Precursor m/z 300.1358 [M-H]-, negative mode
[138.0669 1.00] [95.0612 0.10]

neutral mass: 301.1426
formula: C16H19N3O3
smiles: Cc1c(C(=O)NCC(C)(C(=O)O)c2ccccc2)cnn1C
instrument: Bruker timsTOF Pro 2
collision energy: 40 eV
ccs: 246.8
